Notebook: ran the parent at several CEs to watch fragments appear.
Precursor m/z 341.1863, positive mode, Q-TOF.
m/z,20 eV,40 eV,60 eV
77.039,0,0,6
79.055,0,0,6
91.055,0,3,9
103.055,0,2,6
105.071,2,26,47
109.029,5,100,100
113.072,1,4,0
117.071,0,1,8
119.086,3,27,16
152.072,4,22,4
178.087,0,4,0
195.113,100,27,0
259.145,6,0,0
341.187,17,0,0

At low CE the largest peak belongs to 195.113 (C10H15N2O2+); by high CE, 109.029 (C6H5O2+) is largest.
{"adduct": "[M+H]+", "fragments": "195.113 C10H15N2O2+; 152.072 C8H10NO2+; 119.086 C9H11+; 109.029 C6H5O2+; 105.071 C8H9+", "formula": "C20H24N2O3", "smiles": "Cc1ccc(C(=O)N2CCN(C(=O)CCc3ccccc3C)CC2)o1"}
